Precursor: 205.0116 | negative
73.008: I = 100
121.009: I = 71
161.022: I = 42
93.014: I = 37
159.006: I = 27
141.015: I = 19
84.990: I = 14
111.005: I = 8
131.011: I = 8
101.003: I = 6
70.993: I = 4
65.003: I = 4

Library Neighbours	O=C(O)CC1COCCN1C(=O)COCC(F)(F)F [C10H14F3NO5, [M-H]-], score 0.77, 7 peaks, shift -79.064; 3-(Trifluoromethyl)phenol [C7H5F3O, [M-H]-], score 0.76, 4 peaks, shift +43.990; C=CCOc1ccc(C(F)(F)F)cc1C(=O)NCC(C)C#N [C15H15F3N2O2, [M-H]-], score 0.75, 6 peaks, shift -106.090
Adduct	[M-H]-
Candidate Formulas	C5H10Cl2F2N2 (-0.2 ppm), C8H5F3O3 (-1.0 ppm), C11H4F2O2 (+4.6 ppm); 6 CHNOPSFCl formulas within 5 ppm
Formula	C8H5F3O3
Precursor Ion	C8H4F3O3-
Fragments	161.022 C7H4F3O-; 159.006 C7H2F3O-; 141.015 C7H3F2O-; 131.011 C6H2F3-; 121.009 C7H2FO-; 111.005 C6HF2-; 101.003 C7HO-; 73.008 C6H-
Neutral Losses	CO2 (carbon dioxide) to 161.022; CH2O2 (formic acid (or H2O + CO)) to 159.006
Smiles	O=C(O)c1cc(O)cc(C(F)(F)F)c1
Instrument	Orbitrap ID-X
Collision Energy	NCE 60
